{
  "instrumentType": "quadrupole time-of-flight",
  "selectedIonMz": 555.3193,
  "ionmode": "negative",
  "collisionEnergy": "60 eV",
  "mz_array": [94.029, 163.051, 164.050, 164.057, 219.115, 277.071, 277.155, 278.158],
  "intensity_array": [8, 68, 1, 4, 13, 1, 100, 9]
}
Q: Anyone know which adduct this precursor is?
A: [2M-H]-
Q: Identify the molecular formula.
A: C15H22N2O3
Q: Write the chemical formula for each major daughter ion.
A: 277.155 C15H21N2O3-, 219.115 C12H15N2O2-, 163.051 C8H7N2O2-, 94.029 C5H4NO-
Q: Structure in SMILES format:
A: CCC1(CC)C(NC(=O)c2cncc(O)c2)CC1OC
